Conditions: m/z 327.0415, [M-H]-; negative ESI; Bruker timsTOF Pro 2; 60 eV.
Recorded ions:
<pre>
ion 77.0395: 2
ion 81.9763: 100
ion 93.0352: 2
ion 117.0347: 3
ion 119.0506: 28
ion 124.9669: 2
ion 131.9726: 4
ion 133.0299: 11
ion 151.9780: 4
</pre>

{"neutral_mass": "328.0493", "fragments": "151.9780 C4HF3NS-, 133.0299 C8H5O2-, 131.9726 C4F2NS-, 119.0506 C8H7O-, 117.0347 C8H5O-", "formula": "C14H11F3N2O2S", "rdbe": "9", "groups": "amide, benzene ring, thiazole, trifluoromethyl", "smiles": "O=C(NCc1nc(C(F)(F)F)cs1)C1COc2ccccc21"}
